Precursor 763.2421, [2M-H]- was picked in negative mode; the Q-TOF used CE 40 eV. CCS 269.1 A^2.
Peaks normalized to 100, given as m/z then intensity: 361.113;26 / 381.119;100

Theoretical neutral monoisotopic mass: 382.1253. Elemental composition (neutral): C17H17F3N4O3. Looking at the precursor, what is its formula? C34H33F6N8O6-.
